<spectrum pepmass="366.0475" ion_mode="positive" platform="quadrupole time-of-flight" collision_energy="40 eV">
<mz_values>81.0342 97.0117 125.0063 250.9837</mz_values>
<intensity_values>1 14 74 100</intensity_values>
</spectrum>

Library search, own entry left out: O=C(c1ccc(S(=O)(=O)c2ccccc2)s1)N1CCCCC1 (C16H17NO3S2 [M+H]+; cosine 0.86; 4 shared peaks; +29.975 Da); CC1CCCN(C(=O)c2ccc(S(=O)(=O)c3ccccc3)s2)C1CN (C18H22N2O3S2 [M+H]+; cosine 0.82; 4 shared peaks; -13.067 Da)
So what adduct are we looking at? [M+H]+
Formula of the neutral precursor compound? C16H15NO5S2
What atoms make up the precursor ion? C16H16NO5S2+
Which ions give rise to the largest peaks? 250.9837 C11H7O3S2+, 125.0063 C6H5OS+, 97.0117 C5H5S+
Q: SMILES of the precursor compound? O=C(O)C1CCN(C(=O)c2ccc(S(=O)(=O)c3ccccc3)s2)C1
